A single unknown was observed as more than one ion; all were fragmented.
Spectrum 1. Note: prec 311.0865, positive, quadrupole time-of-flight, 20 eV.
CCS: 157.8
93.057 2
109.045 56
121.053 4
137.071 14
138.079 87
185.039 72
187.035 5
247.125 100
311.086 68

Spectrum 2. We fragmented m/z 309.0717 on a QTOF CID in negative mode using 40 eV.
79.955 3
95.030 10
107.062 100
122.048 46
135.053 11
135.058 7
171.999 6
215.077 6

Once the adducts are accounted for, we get 310.0792 from 311.0865 as [M+H]+; 310.0790 from 309.0717 as [M-H]-.
formula: C14H15FN2O3S
fragments: from the [M+H]+ precursor, 137.071 C7H9N2O+; 121.053 C7H7NO+; 109.045 C7H6F+
name: 1-(3-fluorophenyl)-N-(3-methoxy-6-methylpyridin-2-yl)methanesulfonamide
smiles: COc1ccc(C)nc1NS(=O)(=O)Cc1cccc(F)c1
